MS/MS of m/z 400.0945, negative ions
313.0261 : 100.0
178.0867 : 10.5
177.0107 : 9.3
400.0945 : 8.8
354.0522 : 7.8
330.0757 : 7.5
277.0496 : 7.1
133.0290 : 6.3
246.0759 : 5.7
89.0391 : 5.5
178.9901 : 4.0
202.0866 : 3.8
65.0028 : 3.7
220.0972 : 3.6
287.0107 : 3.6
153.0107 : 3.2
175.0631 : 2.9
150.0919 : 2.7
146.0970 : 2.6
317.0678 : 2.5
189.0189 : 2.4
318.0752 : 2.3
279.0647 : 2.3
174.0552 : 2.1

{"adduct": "[M-H]-", "neutral_mass": "401.1030", "formula": "C21H20ClNO5", "precursor_ion": "C21H19ClNO5-", "fragments": "354.0522 C19H13ClNO4-; 330.0757 C20H12NO4-; 313.0261 C17H10ClO4-; 277.0496 C17H9O4-; 246.0759 C13H12NO4-; 220.0972 C12H14NO3-; 202.0866 C12H12NO2-; 133.0290 C8H5O2-", "class": "Phenylpropanoids and polyketides > Flavonoids > Flavones", "smiles": "CN1CCC(c2c(O)cc(O)c3c(=O)cc(-c4ccccc4Cl)oc23)C1CO", "name": "riviciclib", "instrument": "Orbitrap ID-X", "collision_energy": "NCE 60"}
